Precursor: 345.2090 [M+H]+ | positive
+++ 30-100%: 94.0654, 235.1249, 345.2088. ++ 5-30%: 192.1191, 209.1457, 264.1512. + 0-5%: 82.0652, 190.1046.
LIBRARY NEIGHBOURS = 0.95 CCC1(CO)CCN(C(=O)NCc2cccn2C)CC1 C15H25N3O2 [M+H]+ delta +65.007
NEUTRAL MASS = 344.2012
FORMULA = C19H25FN4O
PRECURSOR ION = C19H26FN4O+
RDBE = 9
NAME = 1-{1-[(2-fluorophenyl)methyl]piperidin-4-yl}-3-[(1-methyl-1H-pyrrol-2-yl)methyl]urea
SMILES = Cn1cccc1CNC(=O)NC1CCN(Cc2ccccc2F)CC1
INSTRUMENT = Bruker timsTOF Pro 2
COLLISION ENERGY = 20 eV
CCS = 181.6
